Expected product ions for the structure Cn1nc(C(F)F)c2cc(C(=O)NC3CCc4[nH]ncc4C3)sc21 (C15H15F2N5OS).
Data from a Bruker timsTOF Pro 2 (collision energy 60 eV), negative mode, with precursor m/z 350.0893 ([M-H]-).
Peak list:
Big peaks (over 30%): [74.0040 94.0104]
Mid-size peaks (5 to 30%): [167.0081 187.0161]
Small peaks (up to 5%): [103.9720 171.9894]
